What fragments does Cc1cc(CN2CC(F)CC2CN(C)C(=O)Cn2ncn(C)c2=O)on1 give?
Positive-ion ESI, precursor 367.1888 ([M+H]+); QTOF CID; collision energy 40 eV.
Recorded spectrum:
ms2 = [(96.045, 88), (112.051, 36), (114.072, 36), (128.088, 11), (130.067, 11), (177.103, 16), (197.109, 100)]
Ion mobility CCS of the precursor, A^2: 178.2
